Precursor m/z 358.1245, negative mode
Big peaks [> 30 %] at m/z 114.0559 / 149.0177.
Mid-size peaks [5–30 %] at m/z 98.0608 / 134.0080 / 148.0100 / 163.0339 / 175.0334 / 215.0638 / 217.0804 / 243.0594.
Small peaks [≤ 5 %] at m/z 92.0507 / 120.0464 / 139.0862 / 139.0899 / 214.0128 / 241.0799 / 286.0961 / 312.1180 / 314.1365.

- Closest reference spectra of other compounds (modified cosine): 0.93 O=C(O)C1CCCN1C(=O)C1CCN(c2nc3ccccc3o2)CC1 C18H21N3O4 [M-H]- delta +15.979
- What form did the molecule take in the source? [M-H]-
- Theoretical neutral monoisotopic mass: 359.1304
- State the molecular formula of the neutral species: C18H21N3O3S
- Identify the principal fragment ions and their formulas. 243.0594 C13H11N2OS-, 217.0804 C12H13N2S-, 215.0638 C12H11N2S-, 175.0334 C9H7N2S-, 163.0339 C8H7N2S-, 149.0177 C7H5N2S-, 148.0100 C7H4N2S-, 114.0559 C5H8NO2-
- Sum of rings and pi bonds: 10
- Top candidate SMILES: O=C(O)C1CCCN1C(=O)C1CCN(c2nc3ccccc3s2)CC1
- Putative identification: 1-[1-(1,3-benzothiazol-2-yl)piperidine-4-carbonyl]pyrrolidine-2-carboxylic acid
- Which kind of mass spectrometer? Bruker timsTOF Pro 2
- CE: 40 eV
- Collision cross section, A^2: 198.2
